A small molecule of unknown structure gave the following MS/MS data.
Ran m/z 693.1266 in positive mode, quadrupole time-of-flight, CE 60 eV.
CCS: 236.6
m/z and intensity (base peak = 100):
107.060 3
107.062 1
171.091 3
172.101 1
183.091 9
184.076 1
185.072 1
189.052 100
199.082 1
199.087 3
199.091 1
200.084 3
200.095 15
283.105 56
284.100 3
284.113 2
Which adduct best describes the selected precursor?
[2M+H]+
Anyone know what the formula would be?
C14H13F3N2O3S
Enter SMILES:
Cc1cnc(S(=O)(=O)Cc2ccc(OCC(F)(F)F)cc2)nc1
